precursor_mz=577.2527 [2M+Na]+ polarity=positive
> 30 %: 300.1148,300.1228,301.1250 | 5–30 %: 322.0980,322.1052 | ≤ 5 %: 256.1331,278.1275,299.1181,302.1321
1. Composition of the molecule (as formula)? C15H19NO4
2. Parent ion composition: C30H38N2NaO8+
3. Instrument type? Bruker timsTOF Pro 2
4. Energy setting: 20 eV
5. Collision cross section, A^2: 238.8
